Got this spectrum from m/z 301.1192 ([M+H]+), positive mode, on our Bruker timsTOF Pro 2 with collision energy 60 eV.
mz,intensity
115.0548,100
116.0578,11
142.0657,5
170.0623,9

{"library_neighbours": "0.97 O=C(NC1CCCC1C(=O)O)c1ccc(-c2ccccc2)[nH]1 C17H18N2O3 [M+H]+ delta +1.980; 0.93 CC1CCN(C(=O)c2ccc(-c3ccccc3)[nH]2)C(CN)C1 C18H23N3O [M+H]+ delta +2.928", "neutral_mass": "300.1110", "formula": "C16H16N2O4", "fragments": "170.0623 C11H8NO+; 142.0657 C10H8N+", "name": "4-(5-phenyl-1H-pyrrole-2-carbonyl)morpholine-3-carboxylic acid", "smiles": "OC(=O)C1COCCN1C(=O)c1ccc(-c2ccccc2)[nH]1"}
